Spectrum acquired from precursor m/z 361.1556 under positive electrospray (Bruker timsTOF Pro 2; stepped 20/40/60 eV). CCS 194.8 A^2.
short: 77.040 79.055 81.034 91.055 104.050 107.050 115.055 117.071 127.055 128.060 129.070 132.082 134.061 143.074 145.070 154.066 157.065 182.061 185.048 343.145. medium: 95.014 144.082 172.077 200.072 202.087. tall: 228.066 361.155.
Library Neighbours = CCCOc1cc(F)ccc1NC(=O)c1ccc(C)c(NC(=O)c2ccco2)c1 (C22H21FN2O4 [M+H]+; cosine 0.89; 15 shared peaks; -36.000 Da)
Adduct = [M+H]+
Formula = C22H20N2O3
Precursor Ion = C22H21N2O3+
Fragments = 228.066 C13H10NO3+, 202.087 C12H12NO2+, 200.072 C12H10NO2+, 172.077 C11H10NO+, 144.082 C10H10N+, 132.082 C9H10N+, 95.014 C5H3O2+
Name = N-{5-[(2,3-dihydro-1H-inden-5-yl)carbamoyl]-2-methylphenyl}furan-2-carboxamide
Smiles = Cc1ccc(C(=O)Nc2ccc3c(c2)CCC3)cc1NC(=O)c1ccco1
